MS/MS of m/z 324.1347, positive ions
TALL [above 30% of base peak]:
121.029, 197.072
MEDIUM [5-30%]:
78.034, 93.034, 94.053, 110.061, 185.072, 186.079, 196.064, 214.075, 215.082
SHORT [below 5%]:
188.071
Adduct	[M+H]+
Neutral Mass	323.1270
Formula	C18H17N3O3
Smiles	Cc1noc(C)c1COc1cccc(C(=O)Nc2ccccn2)c1
Name	3-[(3,5-dimethyl-1,2-oxazol-4-yl)methoxy]-N-(pyridin-2-yl)benzamide
Instrument	Bruker timsTOF Pro 2
Collision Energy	40 eV
Ccs	168.9
